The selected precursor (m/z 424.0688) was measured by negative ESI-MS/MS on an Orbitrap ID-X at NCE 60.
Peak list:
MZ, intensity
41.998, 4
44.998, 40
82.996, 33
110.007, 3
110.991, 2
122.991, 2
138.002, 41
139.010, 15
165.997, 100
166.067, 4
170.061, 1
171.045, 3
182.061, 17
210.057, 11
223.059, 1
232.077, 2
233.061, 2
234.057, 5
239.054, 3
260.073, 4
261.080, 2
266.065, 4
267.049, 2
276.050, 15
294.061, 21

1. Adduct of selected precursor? [M+HCOO]-
2. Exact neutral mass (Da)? 379.0701
3. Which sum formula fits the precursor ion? C22H18NO4S2-
4. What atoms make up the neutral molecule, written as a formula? C21H17NO2S2
5. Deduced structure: O=C(NCC(O)(c1ccsc1)c1cccs1)c1cccc2ccccc12
